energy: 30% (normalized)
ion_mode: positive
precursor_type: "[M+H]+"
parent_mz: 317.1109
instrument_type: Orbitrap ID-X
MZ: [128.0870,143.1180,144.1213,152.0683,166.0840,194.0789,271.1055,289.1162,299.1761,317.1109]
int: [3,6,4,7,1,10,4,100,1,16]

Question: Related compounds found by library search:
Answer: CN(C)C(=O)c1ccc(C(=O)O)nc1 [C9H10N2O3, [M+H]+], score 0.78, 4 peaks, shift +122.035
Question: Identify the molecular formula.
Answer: C14H15F3N2O3
Question: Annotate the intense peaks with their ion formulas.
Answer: 289.1162 C13H16F3N2O2+, 271.1055 C13H14F3N2O+, 194.0789 C8H11F3NO+, 152.0683 C6H9F3N+, 128.0870 C7H11FN+
Question: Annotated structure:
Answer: c1cnc(C(=O)O)cc1C(=O)N1CCC(C(F)(F)F)C1(C)C
